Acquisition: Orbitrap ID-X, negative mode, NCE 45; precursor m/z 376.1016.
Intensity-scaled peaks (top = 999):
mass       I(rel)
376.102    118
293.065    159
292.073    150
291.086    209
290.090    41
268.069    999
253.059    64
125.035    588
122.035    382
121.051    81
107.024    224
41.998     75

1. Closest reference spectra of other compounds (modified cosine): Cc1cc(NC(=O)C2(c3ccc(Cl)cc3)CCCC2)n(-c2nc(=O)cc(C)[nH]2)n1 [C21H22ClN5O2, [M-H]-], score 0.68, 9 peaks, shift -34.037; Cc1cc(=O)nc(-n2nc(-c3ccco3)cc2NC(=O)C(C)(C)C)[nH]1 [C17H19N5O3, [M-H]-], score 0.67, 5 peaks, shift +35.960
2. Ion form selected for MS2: [M-H]-
3. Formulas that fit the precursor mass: C12H24ClNO10 (0.0 ppm), C12H15ClF3N9 (-0.6 ppm), C17H14F3N5O2 (-2.9 ppm), C19H17F2NO5 (+3.7 ppm); 62 CHNOPSFCl formulas within 5 ppm
4. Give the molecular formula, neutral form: C17H14F3N5O2
5. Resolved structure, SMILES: Cc1cc(NC(=O)c2cccc(C(F)(F)F)c2)n(-c2nc(=O)cc(C)[nH]2)n1
